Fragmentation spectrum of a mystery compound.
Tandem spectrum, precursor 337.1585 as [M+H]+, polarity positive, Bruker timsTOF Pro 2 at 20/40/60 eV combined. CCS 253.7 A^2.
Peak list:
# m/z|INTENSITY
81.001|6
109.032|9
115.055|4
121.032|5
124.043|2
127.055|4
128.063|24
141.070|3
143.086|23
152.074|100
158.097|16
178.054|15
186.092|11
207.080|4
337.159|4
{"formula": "C17H24N2O3S", "smiles": "CCS(=O)(=O)CCN(C)C(=O)NCC1C2Cc3ccccc3C12"}
